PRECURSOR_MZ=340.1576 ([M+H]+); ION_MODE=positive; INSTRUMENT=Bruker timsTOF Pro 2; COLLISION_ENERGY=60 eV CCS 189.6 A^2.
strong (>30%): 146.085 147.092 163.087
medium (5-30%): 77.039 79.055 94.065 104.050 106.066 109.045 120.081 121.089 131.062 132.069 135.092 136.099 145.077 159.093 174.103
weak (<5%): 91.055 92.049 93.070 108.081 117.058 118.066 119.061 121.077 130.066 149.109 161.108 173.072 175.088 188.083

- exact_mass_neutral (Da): 339.1495
- Formula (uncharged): C18H18FN5O
- Anything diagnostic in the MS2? 109.045 = fluorobenzyl, 91.055 = benzyl/tropylium, 77.039 = phenyl
- Which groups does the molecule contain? amide; benzene ring; pyridine; aryl fluoride
- Any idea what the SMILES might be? c1c(C(=O)Nc2c(C)cc(C)nc2C)nnn1Cc1cccc(F)c1
